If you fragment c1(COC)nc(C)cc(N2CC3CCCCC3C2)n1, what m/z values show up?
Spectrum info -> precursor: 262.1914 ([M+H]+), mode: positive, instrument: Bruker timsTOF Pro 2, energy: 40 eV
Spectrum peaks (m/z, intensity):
msms <- data.frame(mz_array = c(66.034, 95.086, 107.061, 124.112, 148.112, 189.139, 230.165, 262.192),
  intensity_array = c(4, 11, 43, 100, 4, 4, 14, 51),
  label = c("C4H4N+", "C7H11+", "C6H7N2+", "C8H14N+", NA, NA, "C14H20N3+", "C15H24N3O+"))
CCS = 166.2
